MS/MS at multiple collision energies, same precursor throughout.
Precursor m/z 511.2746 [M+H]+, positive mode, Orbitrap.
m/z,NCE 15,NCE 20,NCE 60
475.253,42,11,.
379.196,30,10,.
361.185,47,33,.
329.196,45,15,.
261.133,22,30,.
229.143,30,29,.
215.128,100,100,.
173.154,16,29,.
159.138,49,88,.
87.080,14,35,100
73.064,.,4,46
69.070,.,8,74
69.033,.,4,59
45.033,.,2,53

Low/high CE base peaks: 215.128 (C11H19O4+) / 87.080 (C5H11O+).
Fragments: 475.253 C23H39O10+; 379.196 C17H31O9+; 361.185 C17H29O8+; 329.196 C17H29O6+; 261.133 C12H21O6+; 229.143 C12H21O4+; 215.128 C11H19O4+; 173.154 C10H21O2+
Formula: C23H42O12
Class: Organic acids and derivatives > Peptidomimetics > Depsipeptides
Smiles: CCC(C)C(O)C(=O)OC(C(=O)OC(C(=O)OCC(O)C(O)C(O)C(O)CO)C(C)CC)C(C)C
